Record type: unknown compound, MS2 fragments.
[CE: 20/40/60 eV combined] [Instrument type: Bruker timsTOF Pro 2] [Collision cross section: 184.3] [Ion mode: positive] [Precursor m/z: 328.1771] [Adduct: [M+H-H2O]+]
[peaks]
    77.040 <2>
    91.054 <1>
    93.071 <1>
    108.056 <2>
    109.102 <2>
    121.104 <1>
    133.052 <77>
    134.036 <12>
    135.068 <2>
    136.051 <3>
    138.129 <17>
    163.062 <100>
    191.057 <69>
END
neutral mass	345.1801
fragments	191.057 C8H7N4O2+; 163.062 C7H7N4O+; 138.129 C9H16N+; 134.036 C6H4N3O+; 133.052 C6H5N4+
formula	C17H23N5O3
groups	amide, alcohol, piperidine, pyrazole, pyrimidine
smiles	Cn1ncc2c(=O)n(CC(=O)N3CCC(O)(C4CCC4)CC3)cnc21
